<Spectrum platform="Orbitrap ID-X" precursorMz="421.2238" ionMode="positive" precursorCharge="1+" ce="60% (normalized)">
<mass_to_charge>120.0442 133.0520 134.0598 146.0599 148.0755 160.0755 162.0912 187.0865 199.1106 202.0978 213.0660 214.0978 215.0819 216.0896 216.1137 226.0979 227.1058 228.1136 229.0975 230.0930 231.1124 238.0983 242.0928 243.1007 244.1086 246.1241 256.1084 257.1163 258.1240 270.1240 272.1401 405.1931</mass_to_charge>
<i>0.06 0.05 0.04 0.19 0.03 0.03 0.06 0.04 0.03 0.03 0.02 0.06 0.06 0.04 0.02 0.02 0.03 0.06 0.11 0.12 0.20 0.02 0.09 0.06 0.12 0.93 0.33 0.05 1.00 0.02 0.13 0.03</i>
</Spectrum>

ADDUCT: [M+H]+
FORMULA: C24H28N4O3
SMILES: COc1cc2nc(C3CC3)nc(N3CCN(c4ccccc4OC)CC3)c2cc1OC
